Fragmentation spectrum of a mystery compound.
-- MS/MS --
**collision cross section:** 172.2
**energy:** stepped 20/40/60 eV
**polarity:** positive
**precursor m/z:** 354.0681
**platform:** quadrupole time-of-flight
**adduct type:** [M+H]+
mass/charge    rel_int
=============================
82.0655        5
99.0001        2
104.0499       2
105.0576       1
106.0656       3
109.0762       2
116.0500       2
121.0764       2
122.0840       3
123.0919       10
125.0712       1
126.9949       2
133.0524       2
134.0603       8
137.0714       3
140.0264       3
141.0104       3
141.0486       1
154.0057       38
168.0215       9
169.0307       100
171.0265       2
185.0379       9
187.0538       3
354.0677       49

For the [M+H]+ case the neutral comes to 354.0681 - 1.0073 = 353.0608 Da.
Mass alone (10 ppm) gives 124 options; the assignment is C15H16ClN3O3S, error +2.1 ppm, RDBE 9.
Key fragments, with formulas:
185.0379 C7H9N2O2S+, loss of C8H8ClNO
168.0215 C8H7ClNO+, loss of C7H10N2O2S
154.0057 C7H5ClNO+, loss of C8H12N2O2S
141.0104 C7H6ClO+, loss of C8H11N3O2S
134.0603 C8H8NO+, loss of C7H9ClN2O2S
123.0919 C7H11N2+, loss of C8H6ClNO3S
106.0656 C7H8N+, loss of C8H9ClN2O3S
Fragment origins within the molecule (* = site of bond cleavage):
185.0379 *S(=O)(=O)c1cn2c(n1)CCCC2
168.0215 *N1CCOc2c(Cl)cccc21
141.0104 *COc1c(*)cccc1Cl
134.0603 *c1cccc2c1OCCN2*
These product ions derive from C1COc2c(Cl)cccc2N1S(=O)(=O)c1cn2c(n1)CCCC2, molecular formula C15H16ClN3O3S.
Exact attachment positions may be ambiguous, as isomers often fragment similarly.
